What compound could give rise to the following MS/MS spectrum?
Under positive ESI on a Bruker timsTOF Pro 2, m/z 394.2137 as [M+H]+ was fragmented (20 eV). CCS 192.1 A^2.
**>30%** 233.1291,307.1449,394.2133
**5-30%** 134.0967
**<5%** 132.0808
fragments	307.1449 C19H19N2O2+; 233.1291 C13H17N2O2+; 134.0967 C9H12N+
formula	C23H27N3O3
rdbe	12
smiles	Cc1ccc(C(=O)N2CCOCC2)cc1NCC(=O)N1CCCc2ccccc21
